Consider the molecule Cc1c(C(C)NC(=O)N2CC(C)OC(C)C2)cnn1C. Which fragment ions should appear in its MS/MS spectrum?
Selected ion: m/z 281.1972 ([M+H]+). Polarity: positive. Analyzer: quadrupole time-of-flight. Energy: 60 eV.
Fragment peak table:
166.0986	11	C8H12N3O+
123.0921	89	C7H11N2+
97.0763	100	C5H9N2+
95.0606	12	C5H7N2+
82.0651	24	C5H8N+
80.0492	13	C5H6N+
70.0288	67	C3H4NO+
67.0418	16	C4H5N+
